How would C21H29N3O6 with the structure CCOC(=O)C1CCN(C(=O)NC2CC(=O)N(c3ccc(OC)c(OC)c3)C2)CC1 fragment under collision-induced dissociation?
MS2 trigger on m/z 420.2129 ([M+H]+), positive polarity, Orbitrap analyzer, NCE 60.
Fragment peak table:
**>30%** 189.0782 [C11H11NO2+]; 192.1016 [C11H14NO2+]; 220.0967 [C12H14NO3+]
**5-30%** 67.0540 [C5H7+]; 84.0806 [C5H10N+]; 110.0599 [C6H8NO+]; 112.0755 [C6H10NO+]; 128.0703 [C6H10NO2+]; 138.0674 [C8H10O2+]; 147.0676 [C9H9NO+]; 152.0704 [C8H10NO2+]; 156.1016 [C8H14NO2+]; 160.0755 [C10H10NO+]; 161.0832 [C10H11NO+]; 177.0781 [C10H11NO2+]; 205.0733 [C11H11NO3+]
**<5%** 112.1118 [C7H14N+]; 164.0704 [C9H10NO2+]; 176.0705 [C10H10NO2+]; 178.0861 [C10H12NO2+]
